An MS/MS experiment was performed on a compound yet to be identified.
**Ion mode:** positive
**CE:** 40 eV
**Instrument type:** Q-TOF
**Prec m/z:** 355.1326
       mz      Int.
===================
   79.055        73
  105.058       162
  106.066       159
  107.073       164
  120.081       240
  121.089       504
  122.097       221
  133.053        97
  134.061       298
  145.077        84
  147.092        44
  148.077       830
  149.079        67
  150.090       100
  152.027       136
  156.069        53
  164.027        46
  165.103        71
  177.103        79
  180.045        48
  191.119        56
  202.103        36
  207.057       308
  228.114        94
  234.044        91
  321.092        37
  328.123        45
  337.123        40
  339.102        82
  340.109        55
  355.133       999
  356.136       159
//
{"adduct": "[M+H]+", "formula": "C19H19ClN4O", "groups": "amide; benzene ring; pyridine; pyrazole; aryl chloride", "smiles": "Cc1c(NC(=O)c2ccc(C(C)C)nc2)cnn1-c1cccc(Cl)c1", "name": "N-[1-(3-chlorophenyl)-5-methyl-1H-pyrazol-4-yl]-6-(propan-2-yl)pyridine-3-carboxamide"}
